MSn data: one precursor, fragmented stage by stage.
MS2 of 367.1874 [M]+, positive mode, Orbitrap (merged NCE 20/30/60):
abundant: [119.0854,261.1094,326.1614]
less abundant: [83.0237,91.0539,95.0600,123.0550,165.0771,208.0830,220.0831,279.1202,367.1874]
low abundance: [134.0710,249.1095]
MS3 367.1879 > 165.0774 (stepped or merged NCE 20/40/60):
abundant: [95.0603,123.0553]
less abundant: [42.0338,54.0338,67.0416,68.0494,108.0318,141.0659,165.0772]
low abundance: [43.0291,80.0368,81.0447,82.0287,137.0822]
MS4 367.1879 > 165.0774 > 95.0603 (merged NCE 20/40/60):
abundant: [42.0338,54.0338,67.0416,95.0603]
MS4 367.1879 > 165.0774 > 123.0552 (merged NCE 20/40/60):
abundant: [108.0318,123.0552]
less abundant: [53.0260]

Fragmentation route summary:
C19H23N6O2+ -(C12H14N2O)-> C7H9N4O+ -(C2H2N2O)-> C5H7N2+
C19H23N6O2+ -(C12H14N2O)-> C7H9N4O+ -(CH2N2)-> C6H7N2O+
Molecular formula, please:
C19H23N6O2+
Annotation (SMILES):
CC1=NNC2=[N+](C1C)C1C(=O)N(Cc3cc(C)ccc3C)C(=O)N(C)C1=N2
Title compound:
7-[(2,5-dimethylphenyl)methyl]-3,4,9-trimethyl-5,7,9-trihydro-1H,4H-1,2,4-tria zino[4,3-h]purine-6,8-dione
